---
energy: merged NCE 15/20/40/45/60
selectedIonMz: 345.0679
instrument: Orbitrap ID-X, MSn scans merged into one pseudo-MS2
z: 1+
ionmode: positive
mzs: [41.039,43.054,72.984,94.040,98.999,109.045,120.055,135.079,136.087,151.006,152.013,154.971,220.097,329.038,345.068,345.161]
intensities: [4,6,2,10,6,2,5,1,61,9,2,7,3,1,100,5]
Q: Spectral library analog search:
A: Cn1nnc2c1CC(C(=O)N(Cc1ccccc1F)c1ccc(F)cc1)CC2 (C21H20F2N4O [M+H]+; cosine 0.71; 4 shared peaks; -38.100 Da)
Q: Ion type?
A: [M+H]+
Q: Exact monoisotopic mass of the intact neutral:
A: 344.0611
Q: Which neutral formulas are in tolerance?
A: C15H13ClN6S (-1.4 ppm), C18H11F3N2S (+3.3 ppm), C13H17F4O2PS (-4.9 ppm); 60 CHNOPSFCl formulas within 5 ppm
Q: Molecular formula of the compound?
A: C15H13ClN6S
Q: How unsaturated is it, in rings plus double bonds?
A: 12
Q: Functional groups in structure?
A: benzene ring; pyrazole; aryl chloride
Q: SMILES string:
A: n1c(-c2ccccc2Cl)sc2nnc(-c3cc(C(C)C)[nH]n3)n12
